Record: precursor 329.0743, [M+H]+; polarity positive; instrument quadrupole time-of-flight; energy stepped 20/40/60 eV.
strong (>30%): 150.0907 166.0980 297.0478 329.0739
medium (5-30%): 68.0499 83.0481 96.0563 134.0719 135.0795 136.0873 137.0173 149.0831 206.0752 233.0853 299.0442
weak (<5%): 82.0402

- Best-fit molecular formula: C12H16N4O3S2
- Fragment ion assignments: 297.0478 C11H13N4O2S2+; 166.0980 C8H12N3O+; 149.0831 C7H9N4+
- What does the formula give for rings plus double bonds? 7
- Any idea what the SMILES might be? C1CCn2nc(COC)nc2C1NS(=O)(=O)c1cccs1
